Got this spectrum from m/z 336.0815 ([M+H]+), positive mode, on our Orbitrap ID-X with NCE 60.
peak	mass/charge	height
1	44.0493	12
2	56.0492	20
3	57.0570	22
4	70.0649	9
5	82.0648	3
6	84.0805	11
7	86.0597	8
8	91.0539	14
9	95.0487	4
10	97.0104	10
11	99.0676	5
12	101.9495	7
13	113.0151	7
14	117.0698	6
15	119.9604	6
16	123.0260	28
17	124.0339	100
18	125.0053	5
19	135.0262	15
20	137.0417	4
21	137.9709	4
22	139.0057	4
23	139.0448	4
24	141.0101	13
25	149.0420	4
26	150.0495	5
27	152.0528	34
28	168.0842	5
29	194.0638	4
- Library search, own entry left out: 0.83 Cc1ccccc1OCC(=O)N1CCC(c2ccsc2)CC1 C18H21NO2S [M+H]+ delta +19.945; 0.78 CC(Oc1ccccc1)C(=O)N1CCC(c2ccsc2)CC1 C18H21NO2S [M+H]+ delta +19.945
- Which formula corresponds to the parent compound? C17H18ClNO2S
- Main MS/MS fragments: 152.0528 C8H10NS+; 124.0339 C7H8S+; 123.0260 C7H7S+
- Fingerprint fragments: 84.0805 = tetrahydropyridinium (piperidine type)
- Groups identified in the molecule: amide, benzene ring, piperidine, thiophene, aryl chloride
- Annotation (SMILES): O=C(COc1ccc(Cl)cc1)N1CCC(c2ccsc2)CC1
